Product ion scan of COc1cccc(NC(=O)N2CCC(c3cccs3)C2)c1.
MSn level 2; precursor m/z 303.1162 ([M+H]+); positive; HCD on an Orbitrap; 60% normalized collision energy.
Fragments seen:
strong (>30%): 137.041 [C8H9S+] 97.010 [C5H5S+] 103.054
medium (5-30%): 58.995 135.026 [C8H7S+] 44.049 [C2H6N+] 91.054 [C7H7+] 154.068 [C8H12NS+]
